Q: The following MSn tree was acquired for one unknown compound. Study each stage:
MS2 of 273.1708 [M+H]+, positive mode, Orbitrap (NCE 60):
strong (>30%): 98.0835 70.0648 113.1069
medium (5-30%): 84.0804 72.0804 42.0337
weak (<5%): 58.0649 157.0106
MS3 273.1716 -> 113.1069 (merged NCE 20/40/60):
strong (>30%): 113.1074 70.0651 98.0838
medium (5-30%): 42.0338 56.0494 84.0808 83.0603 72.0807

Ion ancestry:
C15H21N4O+ -(C9H8N2O)-> C6H13N2+
Q: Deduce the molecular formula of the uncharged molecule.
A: C15H20N4O
Q: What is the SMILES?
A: N1(Cc2nc(Cc3ccccc3)no2)CCNC(C)C1
